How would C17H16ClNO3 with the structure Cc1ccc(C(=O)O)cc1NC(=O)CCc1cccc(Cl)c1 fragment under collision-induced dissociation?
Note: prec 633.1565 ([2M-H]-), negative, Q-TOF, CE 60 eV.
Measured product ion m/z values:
106.066 100 = C7H8N- | 129.035 4 = C9H5O- | 137.016 10 = C8H6Cl- | 150.055 10 = C8H8NO2- | 165.011 52 = C9H6ClO- | 218.098 2 = C16H12N- | 230.075 34 = C14H13ClN- | 254.073 9 = C16H13ClN- | 272.085 64 = C16H15ClNO- | 316.075 29 = C17H15ClNO3-
CCS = 248.6
